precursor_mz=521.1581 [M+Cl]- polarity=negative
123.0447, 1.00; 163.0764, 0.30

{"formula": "C26H30O9", "fragments": "163.0764 C10H11O2-; 123.0447 C7H7O2-", "np_class": "Terpenoids / Triterpenoids / Limonoids", "groups": "lactone, ketone, alcohol, furan, epoxide", "name": "Rutaevin", "smiles": "CC1(C)OC2CC(=O)OCC23C1C(=O)C(O)C1(C)C3CCC2(C)C(c3ccoc3)OC(=O)C3OC321", "reported_from": "Tetradium glabrifolium, Tetradium ruticarpum, Fagaropsis glabra, Fagaropsis angolensis and 2 more", "instrument": "Orbitrap ID-X", "collision_energy": "NCE 60"}
